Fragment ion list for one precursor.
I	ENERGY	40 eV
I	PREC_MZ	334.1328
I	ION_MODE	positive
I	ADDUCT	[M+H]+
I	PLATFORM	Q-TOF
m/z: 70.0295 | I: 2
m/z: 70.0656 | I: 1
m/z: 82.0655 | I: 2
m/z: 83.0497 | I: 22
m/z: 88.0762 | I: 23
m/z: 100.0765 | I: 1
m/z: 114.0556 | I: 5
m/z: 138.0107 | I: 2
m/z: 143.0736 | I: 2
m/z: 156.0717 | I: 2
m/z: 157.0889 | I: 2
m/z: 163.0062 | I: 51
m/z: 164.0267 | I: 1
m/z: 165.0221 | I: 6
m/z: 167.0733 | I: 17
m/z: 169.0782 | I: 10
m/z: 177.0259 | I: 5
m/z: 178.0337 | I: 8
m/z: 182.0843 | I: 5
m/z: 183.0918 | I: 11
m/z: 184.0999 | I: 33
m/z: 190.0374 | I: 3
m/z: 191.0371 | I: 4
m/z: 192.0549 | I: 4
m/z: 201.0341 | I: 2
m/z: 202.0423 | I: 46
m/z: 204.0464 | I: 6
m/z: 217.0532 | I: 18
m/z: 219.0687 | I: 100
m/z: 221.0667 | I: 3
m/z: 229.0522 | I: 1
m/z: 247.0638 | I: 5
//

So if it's [M+H]+, the molecule itself is 334.1328 - 1.0073 = 333.1255 Da.
Elemental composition C17H20ClN3O2 (+3.4 ppm, RDBE 9), picked from 55 formulas within 10 ppm.
Taking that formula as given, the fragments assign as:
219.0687 C12H12ClN2+, loss of C5H9NO2
217.0532 C12H10ClN2+, loss of C5H11NO2
202.0423 C12H9ClN+, loss of C5H12N2O2
184.0999 C12H12N2+, loss of C5H9ClNO2
183.0918 C12H11N2+, loss of C5H10ClNO2
167.0733 C12H9N+, loss of C5H12ClN2O2
163.0062 C8H4ClN2+, loss of C9H17NO2
88.0762 C4H10NO+, loss of C13H11ClN2O
83.0497 C5H7O+, loss of C12H14ClN3O
For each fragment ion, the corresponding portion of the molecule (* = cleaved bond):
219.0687 *C1CN(c2cc(Cl)ccc2C#N)CC1C
217.0532 *C1CN(c2cc(Cl)ccc2C#N)CC1C
184.0999 *c1ccc(C#N)c(N2CC(*)C(C)C2)c1
183.0918 *c1ccc(C#N)c(N2CC(*)C(C)C2)c1
The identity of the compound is C(=O)(C1CN(c2cc(Cl)ccc2C#N)CC1C)N1CCOCC1, formula C17H20ClN3O2.
